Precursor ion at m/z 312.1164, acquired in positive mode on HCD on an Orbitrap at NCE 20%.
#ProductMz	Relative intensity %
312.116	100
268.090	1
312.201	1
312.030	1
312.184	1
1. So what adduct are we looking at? [M+H]+
2. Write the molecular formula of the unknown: C17H17N3OS
3. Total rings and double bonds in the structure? 11
